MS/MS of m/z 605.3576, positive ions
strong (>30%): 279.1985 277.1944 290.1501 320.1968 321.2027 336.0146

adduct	[2M+H]+
formula	C16H22N4O2
precursor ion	C32H45N8O4+
rdbe	8
instrument	Bruker timsTOF Pro 2
collision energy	20/40/60 eV combined
ccs	232.7
